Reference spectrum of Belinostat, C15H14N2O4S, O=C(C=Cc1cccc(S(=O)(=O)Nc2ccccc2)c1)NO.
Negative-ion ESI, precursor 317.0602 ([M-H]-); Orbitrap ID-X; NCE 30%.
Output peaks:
# Big peaks
92.0500	143.0369	235.0867	245.0506	299.0486	317.0592
# Mid-size peaks
116.0500	146.0240	154.0086	161.0474	207.0917	256.0429
